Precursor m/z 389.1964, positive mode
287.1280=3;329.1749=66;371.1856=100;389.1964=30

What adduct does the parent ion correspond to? [M+H]+. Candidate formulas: C13H30F2N6OS2 (+0.2 ppm), C22H28O6 (+1.4 ppm), C14H32N2O8S (+3.1 ppm), C21H23F3N4 (+4.2 ppm), C17H28F4O5 (+4.7 ppm); 45 CHNOPSFCl formulas within 5 ppm. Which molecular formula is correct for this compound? C22H28O6. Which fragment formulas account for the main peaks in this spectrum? 371.1856 C22H27O5+; 329.1749 C20H25O4+; 287.1280 C17H19O4+. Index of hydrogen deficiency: 9. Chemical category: Benzopyrans / 1-benzopyrans. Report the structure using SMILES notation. CCCC(CC(=O)O)c1c(O)c2c(c3c1OC(C)(C)C=C3)OC(C)C(C)C2=O. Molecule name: Calolongic acid. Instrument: Orbitrap ID-X. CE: NCE 20%.
